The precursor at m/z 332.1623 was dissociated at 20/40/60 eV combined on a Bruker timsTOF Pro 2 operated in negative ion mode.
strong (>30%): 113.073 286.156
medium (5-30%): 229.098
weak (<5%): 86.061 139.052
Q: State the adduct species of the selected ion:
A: [M+HCOO]-
Q: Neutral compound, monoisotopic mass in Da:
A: 287.1634
Q: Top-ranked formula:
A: C16H21N3O2
Q: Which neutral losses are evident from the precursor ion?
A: CH2O2 (formic acid from the adduct) to 286.156
Q: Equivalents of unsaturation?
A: 8
Q: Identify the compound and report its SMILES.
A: C=CCNC(=O)CNC(=O)NCc1ccc2c(c1)CCC2
